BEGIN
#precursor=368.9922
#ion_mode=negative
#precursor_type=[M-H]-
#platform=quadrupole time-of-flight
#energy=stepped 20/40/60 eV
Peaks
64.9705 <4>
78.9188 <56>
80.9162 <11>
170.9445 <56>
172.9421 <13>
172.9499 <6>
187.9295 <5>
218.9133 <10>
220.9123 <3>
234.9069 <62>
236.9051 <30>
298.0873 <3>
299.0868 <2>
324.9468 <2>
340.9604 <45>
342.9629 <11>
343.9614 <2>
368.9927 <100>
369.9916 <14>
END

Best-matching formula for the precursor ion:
C14H14BrN2O3S-
For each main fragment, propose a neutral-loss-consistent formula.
340.9604 C12H10BrN2O3S-, 234.9069 C6H4BrO3S-, 218.9133 C6H4BrO2S-, 170.9445 C6H4BrO-, 78.9188 Br-, 64.9705 HO2S-
Anything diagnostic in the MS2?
78.9188 = bromide
State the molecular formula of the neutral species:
C14H15BrN2O3S
Which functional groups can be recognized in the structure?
sulfonamide, benzene ring, pyridine, aryl bromide
Can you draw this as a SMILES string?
CCOc1ccc(Br)cc1S(=O)(=O)NCc1cccnc1
